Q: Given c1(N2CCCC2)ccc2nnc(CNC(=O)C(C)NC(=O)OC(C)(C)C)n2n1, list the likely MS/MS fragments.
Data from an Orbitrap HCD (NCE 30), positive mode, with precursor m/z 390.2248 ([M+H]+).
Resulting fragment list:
219.135, 1.00 / 334.162, 0.94 / 290.172, 0.83 / 202.109, 0.40 / 190.109, 0.03 / 316.152, 0.03
